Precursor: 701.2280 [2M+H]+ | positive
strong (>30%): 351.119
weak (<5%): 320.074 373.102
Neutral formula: C15H13F3N6O. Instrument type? Bruker timsTOF Pro 2. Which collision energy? 20 eV. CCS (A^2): 233.6.
